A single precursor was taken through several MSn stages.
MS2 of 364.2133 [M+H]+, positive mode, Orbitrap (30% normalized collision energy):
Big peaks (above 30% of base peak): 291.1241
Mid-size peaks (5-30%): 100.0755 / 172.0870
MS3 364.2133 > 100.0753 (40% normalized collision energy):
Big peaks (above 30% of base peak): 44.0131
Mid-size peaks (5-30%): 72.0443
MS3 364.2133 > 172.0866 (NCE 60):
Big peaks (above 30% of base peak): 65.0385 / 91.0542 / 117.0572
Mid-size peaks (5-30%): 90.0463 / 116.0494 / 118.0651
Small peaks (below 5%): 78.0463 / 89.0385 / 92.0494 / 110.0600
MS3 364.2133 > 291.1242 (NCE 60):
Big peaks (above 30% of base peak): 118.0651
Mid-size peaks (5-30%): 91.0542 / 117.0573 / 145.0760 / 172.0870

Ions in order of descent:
C21H26N5O+ -(C16H16N4)-> C5H10NO+
C21H26N5O+ -(C11H16N2O)-> C10H10N3+
C21H26N5O+ -(C4H11N)-> C17H15N4O+
1. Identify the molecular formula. C21H25N5O
2. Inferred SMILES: CCN(CC)C(=O)c1ccc(NCc2ccc(-n3cncn3)c(C)c2)cc1
3. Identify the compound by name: N,N-diethyl-4-({[3-methyl-4-(1H-1,2,4-triazol-1-yl)phenyl]methyl}amino)benzamide
